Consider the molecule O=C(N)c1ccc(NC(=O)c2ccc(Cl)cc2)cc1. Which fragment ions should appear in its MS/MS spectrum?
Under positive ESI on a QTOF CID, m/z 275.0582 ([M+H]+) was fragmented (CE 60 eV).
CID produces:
#mass	I(rel)	Annotation
74.015	0.07	C6H2+
75.023	0.24	C6H3+
77.039	0.02	C6H5+
111.000	1.00	C6H4Cl+
138.995	0.20	C7H4ClO+
139.007	0.03
Ion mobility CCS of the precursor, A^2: 169.8
